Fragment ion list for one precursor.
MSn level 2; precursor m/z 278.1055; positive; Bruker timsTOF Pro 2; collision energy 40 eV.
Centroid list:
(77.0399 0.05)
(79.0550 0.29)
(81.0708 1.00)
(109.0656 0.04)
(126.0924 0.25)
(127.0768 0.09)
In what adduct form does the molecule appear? [M+H]+. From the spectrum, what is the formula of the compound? C11H19NO5S. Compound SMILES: O=C(O)C1CCC(NS(=O)(=O)C2CCOC2)CC1. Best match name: 4-(oxolane-3-sulfonamido)cyclohexane-1-carboxylic acid.
